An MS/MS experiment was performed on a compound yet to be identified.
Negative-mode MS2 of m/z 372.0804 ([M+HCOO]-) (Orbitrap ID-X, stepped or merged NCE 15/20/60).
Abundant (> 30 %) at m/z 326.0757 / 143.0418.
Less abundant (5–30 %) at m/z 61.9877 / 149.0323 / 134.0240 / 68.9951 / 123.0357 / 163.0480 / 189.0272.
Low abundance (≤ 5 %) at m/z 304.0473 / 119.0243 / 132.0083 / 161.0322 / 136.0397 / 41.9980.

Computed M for [M+HCOO]-: 372.0804 - 44.9982 = 327.0822
formula_candidates=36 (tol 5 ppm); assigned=C14H12F3N3O3; error=-2.7 ppm; rdbe=9
Peak-by-peak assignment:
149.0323 C5H4F3N2-, loss of C10H9NO5
143.0418 C6H5F2N2-, loss of C9H8FNO5
134.0240 C7H4NO2-, loss of C8H9F3N2O3
123.0357 C6H4FN2-, loss of C9H9F2NO5
68.9951 CF3-, loss of C14H13N3O5
Proposed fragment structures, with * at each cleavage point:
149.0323 *n1nc(C(F)(F)F)cc1C
134.0240 *Nc1ccc2c(c1)OCO2
68.9951 *C(F)(F)F
This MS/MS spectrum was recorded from Cc1cc(C(F)(F)F)nn1CC(=O)Nc1ccc2c(c1)OCO2, which has the formula C14H12F3N3O3.
